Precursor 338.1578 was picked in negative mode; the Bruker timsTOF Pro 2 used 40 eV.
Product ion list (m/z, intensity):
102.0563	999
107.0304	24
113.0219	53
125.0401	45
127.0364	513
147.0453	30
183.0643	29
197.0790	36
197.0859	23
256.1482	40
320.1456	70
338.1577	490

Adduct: [M-H]-
Formula: C18H23F2NO3
Rdbe: 7
Groups: carboxylic acid; alcohol; tertiary amine; benzene ring; piperidine; pyrrolidine; aryl fluoride
Smiles: C1CC2CC(O)(Cc3ccc(F)cc3F)CC1N2CCCC(=O)O
